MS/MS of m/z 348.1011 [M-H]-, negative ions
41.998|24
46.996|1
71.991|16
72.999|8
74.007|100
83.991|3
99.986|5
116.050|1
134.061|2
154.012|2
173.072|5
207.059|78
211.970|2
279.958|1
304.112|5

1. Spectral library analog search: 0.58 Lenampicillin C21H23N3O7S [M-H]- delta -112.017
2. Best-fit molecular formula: C16H19N3O4S
3. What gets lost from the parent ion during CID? CO2 (carbon dioxide) to 304.112
4. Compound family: Lactams / Beta lactams
5. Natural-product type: Amino acids and Peptides / β-lactams
6. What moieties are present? carboxylic acid, amide, lactam, primary amine, thioether, benzene ring
7. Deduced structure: O=C(NC1C(=O)N2C1SC(C)(C)C2C(=O)O)C(N)c1ccccc1
8. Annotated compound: Ampicillin
9. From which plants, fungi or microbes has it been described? Streptomyces niveus, Streptomyces koyangensis, Streptomyces hygroscopicus and 1 more
10. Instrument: Orbitrap ID-X, MSn scans merged into one pseudo-MS2
11. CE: stepped or merged NCE 15/20/40/60
